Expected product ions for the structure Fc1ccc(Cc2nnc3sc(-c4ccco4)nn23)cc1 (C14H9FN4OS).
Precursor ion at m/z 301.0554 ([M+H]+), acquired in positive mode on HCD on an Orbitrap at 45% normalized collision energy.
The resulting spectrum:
55.0176 9
79.0287 6
83.9898 5
95.9898 5
107.0235 100
108.0314 5
109.0444 31
110.9895 13
134.0598 4
138.0116 5
205.0176 6
220.0336 10
